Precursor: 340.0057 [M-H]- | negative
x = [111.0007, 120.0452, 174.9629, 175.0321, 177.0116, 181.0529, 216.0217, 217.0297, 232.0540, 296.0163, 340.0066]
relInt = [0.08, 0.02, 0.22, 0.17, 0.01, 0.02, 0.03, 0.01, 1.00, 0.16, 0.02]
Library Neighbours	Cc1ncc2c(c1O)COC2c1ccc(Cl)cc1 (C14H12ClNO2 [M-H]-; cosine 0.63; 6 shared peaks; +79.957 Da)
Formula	C14H12ClNO5S
Fragments	296.0163 C13H11ClNO3S-; 174.9629 C6H4ClO2S-; 111.0007 C6H4Cl-
Smiles	CN(c1cccc(O)c1)S(=O)(=O)c1ccc(C(=O)O)c(Cl)c1
Instrument	Bruker timsTOF Pro 2
Collision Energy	20/40/60 eV combined
Ccs	164.0
